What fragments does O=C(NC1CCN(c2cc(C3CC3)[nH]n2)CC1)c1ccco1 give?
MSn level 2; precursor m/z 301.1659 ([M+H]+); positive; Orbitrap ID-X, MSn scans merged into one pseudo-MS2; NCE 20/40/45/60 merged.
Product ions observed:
136.087; 100 "C7H10N3+" / 301.166; 81 "C16H21N4O2+" / 190.134; 73 "C11H16N3+" / 162.103; 15 "C9H12N3+" / 134.071; 10 "C7H8N3+"
108.056; 8 "C5H6N3+" / 55.054; 8 "C4H7+" / 95.013; 4 "C5H3O2+" / 53.039; 4 "C4H5+" / 188.118; 4 "C11H14N3+"
126.066; 3 / 120.056; 2 "C6H6N3+" / 148.087; 2 "C8H10N3+"
